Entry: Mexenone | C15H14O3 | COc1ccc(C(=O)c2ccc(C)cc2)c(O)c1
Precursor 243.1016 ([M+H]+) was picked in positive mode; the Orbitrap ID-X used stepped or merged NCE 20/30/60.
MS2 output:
151.039 1.00 [C8H7O3+]
243.102 0.40 [C15H15O3+]
119.049 0.27 [C8H7O+]
95.049 0.25 [C6H7O+]
91.054 0.11 [C7H7+]
109.065 0.06 [C7H9O+]
65.038 0.06 [C5H5+]
108.020 0.05 [C6H4O2+]
67.054 0.03 [C5H7+]
123.044 0.02 [C7H7O2+]
